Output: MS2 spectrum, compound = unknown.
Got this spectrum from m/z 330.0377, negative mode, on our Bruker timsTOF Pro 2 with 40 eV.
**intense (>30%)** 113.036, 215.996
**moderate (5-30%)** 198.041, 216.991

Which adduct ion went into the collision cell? [M-H]-
Precursor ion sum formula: C15H12N3O2S2-
Determine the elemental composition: C15H13N3O2S2
Structure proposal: c12ccccc1sc(-c1ccc(C(=O)NCC(=O)NC)s1)n2
